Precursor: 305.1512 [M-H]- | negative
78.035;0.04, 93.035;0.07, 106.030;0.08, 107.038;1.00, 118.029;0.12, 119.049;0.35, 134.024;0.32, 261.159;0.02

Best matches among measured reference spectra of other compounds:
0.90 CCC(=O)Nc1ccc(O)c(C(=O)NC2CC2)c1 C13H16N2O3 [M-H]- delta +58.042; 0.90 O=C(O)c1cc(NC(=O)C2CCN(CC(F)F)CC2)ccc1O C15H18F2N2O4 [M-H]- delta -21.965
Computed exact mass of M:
306.1580
Formula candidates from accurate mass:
C16H22N2O4 (+1.7 ppm), C19H21F3 (-3.5 ppm), C16H25ClF2O (+7.4 ppm); 24 CHNOPSFCl formulas within 10 ppm
Which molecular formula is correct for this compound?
C16H22N2O4
Structural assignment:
CN1CCCCC1CCC(=O)Nc1ccc(O)c(C(=O)O)c1
Which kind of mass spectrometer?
Bruker timsTOF Pro 2
Collision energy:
60 eV
CCS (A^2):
175.0
